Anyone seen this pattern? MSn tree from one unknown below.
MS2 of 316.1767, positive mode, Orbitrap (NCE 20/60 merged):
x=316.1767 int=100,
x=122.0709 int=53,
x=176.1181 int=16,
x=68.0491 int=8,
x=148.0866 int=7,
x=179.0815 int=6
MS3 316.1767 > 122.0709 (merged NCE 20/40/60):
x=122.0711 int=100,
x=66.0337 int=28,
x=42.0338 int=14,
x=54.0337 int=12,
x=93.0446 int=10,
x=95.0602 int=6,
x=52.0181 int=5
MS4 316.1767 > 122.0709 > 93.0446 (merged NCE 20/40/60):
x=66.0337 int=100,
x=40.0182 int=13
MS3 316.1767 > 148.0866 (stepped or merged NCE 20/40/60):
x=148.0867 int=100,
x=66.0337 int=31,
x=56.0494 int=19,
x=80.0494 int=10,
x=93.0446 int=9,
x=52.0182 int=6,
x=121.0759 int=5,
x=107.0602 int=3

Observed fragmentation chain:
C16H22N5O2+ -(C10H14N2O2)-> C6H8N3+ -(CH3N)-> C5H5N2+
C16H22N5O2+ -(C8H12N2O2)-> C8H10N3+
- Adduct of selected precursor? [M+H]+
- Molecular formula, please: C16H21N5O2
- Annotated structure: Cc1cc(N2CCC(N3CC(=O)N(C4CC4)C3=O)CC2)ncn1
